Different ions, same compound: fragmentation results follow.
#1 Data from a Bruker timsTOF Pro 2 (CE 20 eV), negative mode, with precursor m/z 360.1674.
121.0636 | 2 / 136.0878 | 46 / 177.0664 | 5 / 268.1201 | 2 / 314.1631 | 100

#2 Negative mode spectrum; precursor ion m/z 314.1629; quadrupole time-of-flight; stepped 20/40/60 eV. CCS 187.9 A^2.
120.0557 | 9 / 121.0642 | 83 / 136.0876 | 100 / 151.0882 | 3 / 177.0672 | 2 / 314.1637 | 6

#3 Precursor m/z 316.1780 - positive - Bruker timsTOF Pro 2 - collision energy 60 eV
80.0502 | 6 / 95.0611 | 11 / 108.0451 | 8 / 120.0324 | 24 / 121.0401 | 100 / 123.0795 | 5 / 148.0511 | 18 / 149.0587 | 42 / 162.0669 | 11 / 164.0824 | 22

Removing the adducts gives 315.1692 from 360.1674 as [M+HCOO]-, 315.1702 from 314.1629 as [M-H]-, 315.1707 from 316.1780 as [M+H]+.
1. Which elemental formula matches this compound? C16H21N5O2
2. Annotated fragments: from the [M-H]- precursor, 136.0876 C7H10N3-, 121.0642 C8H9O-, 120.0557 C6H6N3-
3. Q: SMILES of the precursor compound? CCOc1ncccc1CNC(=O)Nc1ccc(N(C)C)nc1
4. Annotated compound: 1-[6-(dimethylamino)pyridin-3-yl]-3-[(2-ethoxypyridin-3-yl)methyl]urea
